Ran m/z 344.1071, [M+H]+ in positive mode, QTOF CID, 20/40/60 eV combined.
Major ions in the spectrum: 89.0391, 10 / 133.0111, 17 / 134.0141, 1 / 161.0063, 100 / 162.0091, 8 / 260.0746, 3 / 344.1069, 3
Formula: C17H17N3O3S
Fragments: 260.0746 C14H14NO2S+, 161.0063 C9H5OS+, 133.0111 C8H5S+
Groups: amide; methoxy; benzene ring; pyrrolidine; thiophene
Smiles: COC1CC(c2nnc(C)o2)N(C(=O)c2csc3ccccc23)C1
Name: 2-[(2R,4S)-1-(1-benzothiophene-3-carbonyl)-4-methoxypyrrolidin-2-yl]-5-methyl-1,3,4-oxadiazole
